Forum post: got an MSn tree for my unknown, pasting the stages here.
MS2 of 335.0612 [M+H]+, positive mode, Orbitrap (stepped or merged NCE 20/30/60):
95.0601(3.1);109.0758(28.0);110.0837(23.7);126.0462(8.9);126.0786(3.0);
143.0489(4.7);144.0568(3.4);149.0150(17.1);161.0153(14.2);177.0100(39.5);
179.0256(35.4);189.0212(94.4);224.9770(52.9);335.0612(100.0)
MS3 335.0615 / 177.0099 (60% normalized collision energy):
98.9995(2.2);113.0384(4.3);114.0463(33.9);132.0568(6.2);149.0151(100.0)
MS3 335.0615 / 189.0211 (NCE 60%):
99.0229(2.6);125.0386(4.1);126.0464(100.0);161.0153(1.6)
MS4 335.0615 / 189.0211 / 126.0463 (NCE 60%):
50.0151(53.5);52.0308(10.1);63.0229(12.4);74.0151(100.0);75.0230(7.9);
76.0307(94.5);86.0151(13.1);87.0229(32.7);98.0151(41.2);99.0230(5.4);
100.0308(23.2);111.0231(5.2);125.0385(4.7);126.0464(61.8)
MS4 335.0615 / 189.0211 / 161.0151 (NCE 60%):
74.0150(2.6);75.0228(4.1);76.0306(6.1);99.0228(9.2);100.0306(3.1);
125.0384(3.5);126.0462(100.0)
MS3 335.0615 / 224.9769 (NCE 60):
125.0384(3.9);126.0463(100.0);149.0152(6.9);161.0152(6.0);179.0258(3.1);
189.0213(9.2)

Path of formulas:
C16H16ClN2O2S+, minus C6H10N2 gives C10H6ClO2S+
Predicted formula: C16H15ClN2O2S
Connectivity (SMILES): CCc1nc(C)cn1S(=O)(=O)c1ccc(Cl)c2ccccc12
